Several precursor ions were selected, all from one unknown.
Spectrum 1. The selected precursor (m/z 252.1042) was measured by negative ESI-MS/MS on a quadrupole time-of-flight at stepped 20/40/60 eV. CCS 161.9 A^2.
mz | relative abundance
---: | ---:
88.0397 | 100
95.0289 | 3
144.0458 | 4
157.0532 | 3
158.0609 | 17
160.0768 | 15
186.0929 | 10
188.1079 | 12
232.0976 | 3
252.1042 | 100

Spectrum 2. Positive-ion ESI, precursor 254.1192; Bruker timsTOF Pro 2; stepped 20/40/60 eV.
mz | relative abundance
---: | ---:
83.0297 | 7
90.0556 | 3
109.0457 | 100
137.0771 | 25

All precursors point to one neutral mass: 253.1115 from 252.1042 as [M-H]-; 253.1119 from 254.1192 as [M+H]+.
Empirical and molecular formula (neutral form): C13H16FNO3. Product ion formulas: from the [M+H]+ precursor, 137.0771 C9H10F+, 109.0457 C7H6F+. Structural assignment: CC(Cc1ccccc1F)C(=O)NC(C)C(=O)O. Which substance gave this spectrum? (2R)-2-{2-[(2-fluorophenyl)methyl]propanamido}propanoic acid.
